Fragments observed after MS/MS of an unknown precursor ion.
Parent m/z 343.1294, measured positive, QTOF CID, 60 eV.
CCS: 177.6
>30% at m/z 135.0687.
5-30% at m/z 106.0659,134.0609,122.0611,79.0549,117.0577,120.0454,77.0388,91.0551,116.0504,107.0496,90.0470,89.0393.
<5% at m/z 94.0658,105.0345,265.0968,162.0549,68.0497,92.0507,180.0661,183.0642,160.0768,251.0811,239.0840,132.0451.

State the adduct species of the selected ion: [M+H]+. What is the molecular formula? C18H18N2O5. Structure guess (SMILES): CN(C(=O)c1cc(C2CC2)[nH]c(=O)c1)c1ccc(OCC(=O)O)cc1. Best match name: 2-[4-(N-methyl-6-cyclopropyl-2-oxo-1,2-dihydropyridine-4-amido)phenoxy]acetic acid.
